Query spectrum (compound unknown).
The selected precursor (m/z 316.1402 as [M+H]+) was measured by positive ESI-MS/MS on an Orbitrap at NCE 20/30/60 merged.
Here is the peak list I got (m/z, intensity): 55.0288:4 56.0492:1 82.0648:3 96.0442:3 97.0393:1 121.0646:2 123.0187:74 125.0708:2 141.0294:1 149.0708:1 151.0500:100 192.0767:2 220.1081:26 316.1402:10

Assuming [M+H]+, subtracting the adduct gives 316.1402 - 1.0073 = 315.1329 Da for the neutral.
Got 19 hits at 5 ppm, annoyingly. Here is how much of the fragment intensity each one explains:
C15H17N5O3 -0.7 ppm, 100%
C10H18ClN9O +2.0 ppm, 99%
C9H18N9O2P +2.6 ppm, 99%
C9H23Cl2N7O -3.8 ppm, 80%
C12H18FN5O4 -4.3 ppm, 100%
Tied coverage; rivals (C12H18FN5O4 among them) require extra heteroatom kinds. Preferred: C15H17N5O3, -0.7 ppm, RDBE 10.
Breaking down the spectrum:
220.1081 C11H14N3O2+, loss of C4H4N2O
151.0500 C7H7N2O2+, loss of C8H11N3O
123.0187 C5H3N2O2+, loss of C10H15N3O
55.0288 C2H3N2+, loss of C13H15N3O3
Substructure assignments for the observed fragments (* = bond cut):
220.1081 *C1CCN(C(=O)c2cnn3c2OCCC3)C1
151.0500 *C(=O)c1cnn2c1OCCC2
Hence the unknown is O=C(c1cnn2c1OCCC2)N1CCC(Oc2cccnn2)C1, corresponding to C15H17N5O3.
